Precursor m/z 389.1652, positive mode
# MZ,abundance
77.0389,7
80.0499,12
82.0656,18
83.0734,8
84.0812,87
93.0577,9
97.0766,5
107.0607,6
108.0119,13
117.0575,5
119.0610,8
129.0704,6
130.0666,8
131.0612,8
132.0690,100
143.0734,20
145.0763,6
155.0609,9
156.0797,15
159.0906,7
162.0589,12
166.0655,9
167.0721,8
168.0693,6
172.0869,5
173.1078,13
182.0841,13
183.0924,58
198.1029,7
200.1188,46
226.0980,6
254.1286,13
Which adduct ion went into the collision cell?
[M+H]+
What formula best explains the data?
C19H24N4O3S
Notable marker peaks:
84.0812 = tetrahydropyridinium (piperidine type)
How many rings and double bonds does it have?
10
Structure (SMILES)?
CS(=O)(=O)N1CCC(C(=O)Nc2c3c(nn2-c2ccccc2)CCC3)CC1
Which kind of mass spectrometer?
Bruker timsTOF Pro 2
CE:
60 eV
Collision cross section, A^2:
187.1
